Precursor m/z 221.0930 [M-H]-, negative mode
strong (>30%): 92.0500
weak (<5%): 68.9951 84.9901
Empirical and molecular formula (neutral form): C11H14N2O3. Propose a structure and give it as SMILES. c1(C(=O)O)ccc(NC(=O)NC(C)C)cc1. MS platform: Orbitrap ID-X. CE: 60% (normalized).
